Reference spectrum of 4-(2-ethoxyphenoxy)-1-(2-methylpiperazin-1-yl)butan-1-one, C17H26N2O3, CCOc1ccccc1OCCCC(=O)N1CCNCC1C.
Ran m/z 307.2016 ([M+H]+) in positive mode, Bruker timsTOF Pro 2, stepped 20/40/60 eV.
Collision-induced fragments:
+++ [30-100%]	169.134 [C9H17N2O+]
++ [5-30%]	84.081 [C5H10N+], 99.092 [C5H11N2+]
+ [0-5%]	101.108 [C5H13N2+], 86.061 [C4H8NO+], 307.202 [C17H27N2O3+]
CCS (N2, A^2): 169.2
